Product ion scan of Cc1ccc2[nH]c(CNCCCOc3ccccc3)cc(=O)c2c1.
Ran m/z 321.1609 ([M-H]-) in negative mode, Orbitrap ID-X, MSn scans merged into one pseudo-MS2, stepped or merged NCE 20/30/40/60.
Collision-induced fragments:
**0-5%** 172.0765 [C11H10NO-] 199.0873 [C12H11N2O-] 157.0531 [C10H7NO-]
**5-30%** 321.1594 [C20H21N2O2-] 171.0688 [C11H9NO-] 44.9979 65.0395 [C5H5-] 158.0609 [C10H8NO-]
**30-100%** 93.0344 [C6H5O-] 227.1184 [C14H15N2O-]
